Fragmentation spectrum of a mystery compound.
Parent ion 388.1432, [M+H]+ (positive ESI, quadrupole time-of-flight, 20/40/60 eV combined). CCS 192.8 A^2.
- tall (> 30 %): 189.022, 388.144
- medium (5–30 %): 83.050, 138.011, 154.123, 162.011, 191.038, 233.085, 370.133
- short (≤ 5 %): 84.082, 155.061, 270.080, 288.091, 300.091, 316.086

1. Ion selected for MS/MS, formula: C20H23ClN3O3+
2. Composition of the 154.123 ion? C9H16NO+
3. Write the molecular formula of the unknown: C20H22ClN3O3
4. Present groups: amide, benzene ring, morpholine, pyrimidine, aryl chloride
5. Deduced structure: CC1(C)CN(C(=O)c2ccnc(-c3ccc(Cl)cc3)n2)CC2(CCOC2)O1
6. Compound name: 9-[2-(4-chlorophenyl)pyrimidine-4-carbonyl]-7,7-dimethyl-2,6-dioxa-9-azaspiro[4.5]decane
